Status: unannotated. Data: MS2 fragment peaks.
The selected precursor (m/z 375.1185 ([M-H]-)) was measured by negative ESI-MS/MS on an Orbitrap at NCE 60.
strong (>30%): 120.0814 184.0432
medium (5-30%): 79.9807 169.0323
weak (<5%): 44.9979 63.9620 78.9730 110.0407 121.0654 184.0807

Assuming [M-H]-, what neutral mass results? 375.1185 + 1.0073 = 376.1258 Da.
Q: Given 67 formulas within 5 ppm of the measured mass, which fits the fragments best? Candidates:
C10H23F2N6O3PS -0.1 ppm, 100%
C19H21FN2O3S +0.2 ppm, 100%
C11H23ClF2N6O2S -0.5 ppm, 100%
C9H19F3N8O3S +1.3 ppm, 100%
C16H22F2N2O4S -2.8 ppm, 100%
Fragment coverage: C19H21FN2O3S equals C9H19F3N8O3S. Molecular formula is C19H21FN2O3S (+0.2 ppm, RDBE 10).
Reading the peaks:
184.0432 C8H10NO2S-, loss of C11H10FNO
169.0323 C8H9O2S-, loss of C11H11FN2O
120.0814 C8H10N-, loss of C11H10FNO3S
79.9807 H2NO2S-, loss of C19H18FNO
In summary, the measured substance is Cc1ccc(S(=O)(=O)NCC2CC(=O)N(c3ccc(F)cc3)C2)cc1C, of composition C19H21FN2O3S.
